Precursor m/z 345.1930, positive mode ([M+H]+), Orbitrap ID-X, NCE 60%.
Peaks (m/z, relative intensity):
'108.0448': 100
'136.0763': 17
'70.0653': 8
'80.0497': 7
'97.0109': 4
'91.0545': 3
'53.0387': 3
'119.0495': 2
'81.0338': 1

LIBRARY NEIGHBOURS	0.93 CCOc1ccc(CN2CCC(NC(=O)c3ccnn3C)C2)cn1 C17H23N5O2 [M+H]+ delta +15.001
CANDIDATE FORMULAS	C17H32Cl2F2 (+2.4 ppm), C18H24N4O3 (+2.6 ppm), C16H26F2N4S (+3.2 ppm), C14H28F3N2O2P (+4.9 ppm); 22 CHNOPSFCl formulas within 5 ppm
FORMULA	C18H24N4O3
DIAGNOSTIC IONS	70.0653 = pyrrolinium (proline/pyrrolidine immonium)
SMILES	CCOc1ccc(CN2CCC(NC(=O)NCc3ccco3)C2)cn1
NAME	3-{1-[(6-ETHOXYPYRIDIN-3-YL)METHYL]PYRROLIDIN-3-YL}-1-[(FURAN-2-YL)METHYL]UREA
